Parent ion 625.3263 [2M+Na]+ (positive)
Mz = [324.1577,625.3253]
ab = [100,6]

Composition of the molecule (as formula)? C18H23NO3. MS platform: Bruker timsTOF Pro 2. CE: 20 eV. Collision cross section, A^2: 255.2.
